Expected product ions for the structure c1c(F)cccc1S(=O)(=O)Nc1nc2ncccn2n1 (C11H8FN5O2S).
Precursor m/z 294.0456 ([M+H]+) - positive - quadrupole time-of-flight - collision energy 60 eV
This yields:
[75.0235, 3] [C6H3+];[79.0300, 3];[80.0376, 15];[83.0301, 9];[94.0406, 3];[95.0298, 8] [C6H4F+];[95.0485, 28];[106.0408, 3];[107.0482, 8];[135.0547, 100];[187.0546, 7]
